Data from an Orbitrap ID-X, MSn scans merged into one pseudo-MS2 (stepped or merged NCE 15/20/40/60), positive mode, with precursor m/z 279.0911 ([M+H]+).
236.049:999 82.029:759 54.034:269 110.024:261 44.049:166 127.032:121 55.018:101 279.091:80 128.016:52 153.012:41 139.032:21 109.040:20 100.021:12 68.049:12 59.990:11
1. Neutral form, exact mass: 278.0837
2. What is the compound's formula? C12H14N4O2S
3. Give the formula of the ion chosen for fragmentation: C12H15N4O2S+
4. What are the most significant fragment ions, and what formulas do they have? 236.049 C10H10N3O2S+; 153.012 C6H5N2OS+; 127.032 C5H7N2S+; 110.024 C5H4NO2+; 82.029 C4H4NO+; 54.034 C3H4N+; 44.049 C2H6N+
5. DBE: 8
6. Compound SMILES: Cc1cc(C(=O)Nc2nc3c(s2)CN(C)CC3)on1
